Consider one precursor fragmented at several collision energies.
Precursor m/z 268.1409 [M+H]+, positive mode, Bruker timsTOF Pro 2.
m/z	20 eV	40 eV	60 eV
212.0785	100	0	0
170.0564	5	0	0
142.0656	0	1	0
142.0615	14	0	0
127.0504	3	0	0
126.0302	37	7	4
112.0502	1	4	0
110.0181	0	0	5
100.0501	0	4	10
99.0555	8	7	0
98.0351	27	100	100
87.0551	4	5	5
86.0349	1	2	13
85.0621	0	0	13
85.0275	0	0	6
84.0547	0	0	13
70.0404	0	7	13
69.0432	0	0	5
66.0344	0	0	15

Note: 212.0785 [C7H10N5O3+] is the top peak at low CE, replaced by 98.0351 [C3H4N3O+] once the energy is high.
Q: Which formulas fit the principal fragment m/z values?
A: 212.0785 C7H10N5O3+, 98.0351 C3H4N3O+, 86.0349 C2H4N3O+, 70.0404 C2H4N3+
Q: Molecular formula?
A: C11H17N5O3
Q: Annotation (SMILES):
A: C(OC)c1noc(Cn2cnn(C(C)(C)C)c2=O)n1
